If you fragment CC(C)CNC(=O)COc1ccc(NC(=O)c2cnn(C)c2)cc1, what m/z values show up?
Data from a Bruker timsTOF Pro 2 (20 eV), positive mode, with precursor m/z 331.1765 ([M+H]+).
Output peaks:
74.096; 5% (C4H12N+) | 86.096; 2% (C5H12N+) | 109.040; 30% (C5H5N2O+) | 111.092; 3% | 123.092; 3% (C7H11N2+) | 200.082; 3% (C11H10N3O+) | 217.085; 24% | 230.093; 19% (C12H12N3O2+) | 258.087; 18% (C13H12N3O3+) | 275.113; 4% (C13H15N4O3+) | 331.177; 100% (C17H23N4O3+)
Ion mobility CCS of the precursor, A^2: 179.9
